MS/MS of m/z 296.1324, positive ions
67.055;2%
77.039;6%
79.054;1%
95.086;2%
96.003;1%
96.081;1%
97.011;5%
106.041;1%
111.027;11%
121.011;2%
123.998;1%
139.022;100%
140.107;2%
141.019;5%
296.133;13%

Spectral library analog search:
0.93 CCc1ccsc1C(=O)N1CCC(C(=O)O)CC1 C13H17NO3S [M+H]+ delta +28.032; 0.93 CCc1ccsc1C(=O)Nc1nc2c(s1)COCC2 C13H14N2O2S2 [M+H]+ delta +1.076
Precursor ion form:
[M+H]+
Uncharged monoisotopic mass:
295.1242
Which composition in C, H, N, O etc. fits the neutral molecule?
C15H21NO3S
Present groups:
carboxylic acid; amide; piperidine; thiophene
Connectivity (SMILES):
CCc1ccsc1C(=O)N1CCCC(CCC(=O)O)C1
Which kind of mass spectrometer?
Bruker timsTOF Pro 2
Collision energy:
20/40/60 eV combined
Collision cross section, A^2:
165.1
